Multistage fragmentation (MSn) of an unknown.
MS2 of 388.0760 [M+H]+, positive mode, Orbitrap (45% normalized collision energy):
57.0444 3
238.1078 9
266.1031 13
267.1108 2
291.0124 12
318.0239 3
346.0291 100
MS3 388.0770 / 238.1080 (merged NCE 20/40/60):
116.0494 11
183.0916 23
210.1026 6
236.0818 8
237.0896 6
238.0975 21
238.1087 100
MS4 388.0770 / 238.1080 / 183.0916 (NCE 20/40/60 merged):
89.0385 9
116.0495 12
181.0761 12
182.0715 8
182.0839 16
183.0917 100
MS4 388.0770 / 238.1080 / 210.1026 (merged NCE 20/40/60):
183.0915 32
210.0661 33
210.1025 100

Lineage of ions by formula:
C17H19BrN5O+, minus C4H7BrO gives C13H12N5+, minus CHN3 gives C12H11N2+
C17H19BrN5O+, minus C4H7BrO gives C13H12N5+, minus N2 gives C13H12N3+
{"formula": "C17H18BrN5O", "smiles": "Cc1nc(-c2cn3c(n2)-c2ccc(Br)cc2OCC3)n(C(C)C)n1"}
